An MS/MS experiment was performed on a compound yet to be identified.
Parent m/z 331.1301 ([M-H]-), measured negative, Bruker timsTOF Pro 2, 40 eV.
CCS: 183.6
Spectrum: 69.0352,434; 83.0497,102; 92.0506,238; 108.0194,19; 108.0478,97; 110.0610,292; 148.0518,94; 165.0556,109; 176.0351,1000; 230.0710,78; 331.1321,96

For [M-H]- the neutral molecule weighs 331.1301 + 1.0073 = 332.1374.
Considering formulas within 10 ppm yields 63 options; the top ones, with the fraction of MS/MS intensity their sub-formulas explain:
C17H20N2O5 +0.5 ppm, 100%
C12H21ClN6O3 +3.0 ppm, 100%
C11H21N6O4P +3.6 ppm, 100%
C10H18ClFN10 -4.4 ppm, 100%
Coverage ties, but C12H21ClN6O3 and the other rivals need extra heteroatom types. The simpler C17H20N2O5 is right (+0.5 ppm; RDBE 9).
Sub-formulas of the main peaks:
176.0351 C9H6NO3-, loss of C8H13NO2
165.0556 C9H9O3-, loss of C8H10N2O2
110.0610 C6H8NO-, loss of C11H11NO4
108.0478 C6H6NO-, loss of C11H13NO4
92.0506 C6H6N-, loss of C11H13NO5
Cleaved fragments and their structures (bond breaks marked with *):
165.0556 *c1ccc(OC)c(C(=O)OC)c1
110.0610 *Cc1c(C)noc1C
108.0478 *Cc1c(C)noc1C
Annotation: COC(=O)c1cc(CNC(=O)Cc2c(C)noc2C)ccc1OC, C17H20N2O5
